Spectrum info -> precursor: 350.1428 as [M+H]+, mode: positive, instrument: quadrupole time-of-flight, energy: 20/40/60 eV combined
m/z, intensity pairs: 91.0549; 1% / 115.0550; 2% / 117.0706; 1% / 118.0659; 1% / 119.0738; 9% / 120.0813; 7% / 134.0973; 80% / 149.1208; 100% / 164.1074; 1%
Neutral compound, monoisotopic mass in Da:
349.1348
What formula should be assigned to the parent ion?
C18H24NO4S+
Which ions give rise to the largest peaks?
149.1208 C10H15N+; 134.0973 C9H12N+; 120.0813 C8H10N+; 119.0738 C8H9N+
Formula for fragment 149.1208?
C10H15N+
Loss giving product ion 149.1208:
C8H9O4S
State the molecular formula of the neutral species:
C18H23NO4S
What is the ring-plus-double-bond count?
8
Please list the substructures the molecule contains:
methoxy, aniline nitrogen, sulfonamide, benzene ring
Elucidated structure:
CCc1cccc(CC)c1NS(=O)(=O)c1cc(OC)ccc1OC
